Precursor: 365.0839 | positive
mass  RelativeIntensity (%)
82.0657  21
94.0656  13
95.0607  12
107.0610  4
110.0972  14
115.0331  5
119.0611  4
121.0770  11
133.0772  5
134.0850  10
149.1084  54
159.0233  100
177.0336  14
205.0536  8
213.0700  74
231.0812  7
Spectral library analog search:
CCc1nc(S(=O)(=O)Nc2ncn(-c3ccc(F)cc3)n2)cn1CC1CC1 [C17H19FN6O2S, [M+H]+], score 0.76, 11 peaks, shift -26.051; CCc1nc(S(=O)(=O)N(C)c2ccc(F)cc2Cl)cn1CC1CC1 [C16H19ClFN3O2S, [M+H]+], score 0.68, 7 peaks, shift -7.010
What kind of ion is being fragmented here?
[M+H]+
Formula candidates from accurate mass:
C16H17ClN4O2S (+1.5 ppm), C14H16N6O2S2 (-2.7 ppm), C22H17FS2 (+2.9 ppm), C18H17FO5S (-4.0 ppm), C9H20Cl2FN6O2P (+5.4 ppm); 146 CHNOPSFCl formulas within 10 ppm
Deduce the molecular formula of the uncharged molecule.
C16H17ClN4O2S
Assign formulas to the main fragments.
213.0700 C9H13N2O2S+, 95.0607 C5H7N2+, 94.0656 C6H8N+
Which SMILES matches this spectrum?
N#Cc1cc(Cl)ccc1NS(=O)(=O)c1cn(CC2CC2)c(CC)n1
Instrument:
Bruker timsTOF Pro 2
CE:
40 eV
Collision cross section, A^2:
182.8
